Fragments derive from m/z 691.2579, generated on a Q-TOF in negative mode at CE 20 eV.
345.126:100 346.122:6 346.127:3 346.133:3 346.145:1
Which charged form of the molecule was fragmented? [2M-H]-. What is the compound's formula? C18H19FN2O4. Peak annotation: 345.126 C18H18FN2O4-. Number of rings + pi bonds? 10.
